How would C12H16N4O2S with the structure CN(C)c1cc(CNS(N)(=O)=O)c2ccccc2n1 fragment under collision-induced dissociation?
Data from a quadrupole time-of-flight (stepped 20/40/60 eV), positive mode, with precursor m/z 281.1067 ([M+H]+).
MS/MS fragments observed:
m/z 128.0499 (I=11.4) C9H6N+
m/z 129.0575 (I=11.6) C9H7N+
m/z 130.0653 (I=17.8) C9H8N+
m/z 155.0612 (I=15.3) C10H7N2+
m/z 156.0691 (I=27.8) C10H8N2+
m/z 157.0780 (I=22.7)
m/z 171.0922 (I=11.7) C11H11N2+
m/z 172.0991 (I=12.8) C11H12N2+
m/z 173.1075 (I=22.4) C11H13N2+
m/z 184.0875 (I=13.0) C11H10N3+
m/z 185.0984 (I=21.1)
m/z 186.1112 (I=15.6)
m/z 200.1189 (I=49.6) C12H14N3+
m/z 202.1340 (I=20.2) C12H16N3+
m/z 264.0804 (I=47.0) C12H14N3O2S+
m/z 281.1071 (I=100.0) C12H17N4O2S+
CCS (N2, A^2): 161.8
